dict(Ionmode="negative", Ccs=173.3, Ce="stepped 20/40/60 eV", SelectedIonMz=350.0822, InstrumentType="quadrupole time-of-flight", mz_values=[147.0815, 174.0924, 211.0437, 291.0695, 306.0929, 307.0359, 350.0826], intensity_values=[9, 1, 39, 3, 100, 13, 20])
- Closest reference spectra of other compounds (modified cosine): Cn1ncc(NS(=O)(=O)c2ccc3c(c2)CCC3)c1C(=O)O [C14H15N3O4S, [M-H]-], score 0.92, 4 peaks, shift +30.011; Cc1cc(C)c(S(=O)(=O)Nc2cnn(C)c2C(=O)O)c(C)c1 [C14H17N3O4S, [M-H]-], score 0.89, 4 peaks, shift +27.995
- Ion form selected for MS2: [M-H]-
- Possible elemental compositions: C15H17N3O5S (+1.7 ppm), C16H19ClN3O2P (-2.5 ppm), C8H20ClF2N7S2 (+4.7 ppm), C10H17F4N3O4S (+5.4 ppm), C18H19ClFNOS (+9.9 ppm); 102 CHNOPSFCl formulas within 10 ppm
- Chemical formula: C15H17N3O5S
- Output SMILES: CC1(C)Cc2cc(S(=O)(=O)Nc3cnn(C)c3C(=O)O)ccc2O1
